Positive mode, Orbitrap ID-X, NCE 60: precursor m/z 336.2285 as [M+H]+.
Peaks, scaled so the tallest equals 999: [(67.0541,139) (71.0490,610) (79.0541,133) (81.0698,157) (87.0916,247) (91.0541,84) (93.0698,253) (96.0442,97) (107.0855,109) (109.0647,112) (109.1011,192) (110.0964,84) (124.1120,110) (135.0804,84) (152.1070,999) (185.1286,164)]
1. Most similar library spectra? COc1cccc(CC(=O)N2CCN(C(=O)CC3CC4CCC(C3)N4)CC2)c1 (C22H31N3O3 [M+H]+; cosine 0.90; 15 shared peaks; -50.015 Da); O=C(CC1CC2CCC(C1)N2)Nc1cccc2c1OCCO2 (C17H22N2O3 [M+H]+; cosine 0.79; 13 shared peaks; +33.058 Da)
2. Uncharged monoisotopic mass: 335.2209
3. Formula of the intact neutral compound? C18H29N3O3
4. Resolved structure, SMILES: O=C(CC1CC2CCC(C1)N2)N1CCN(C(=O)C2CCCO2)CC1
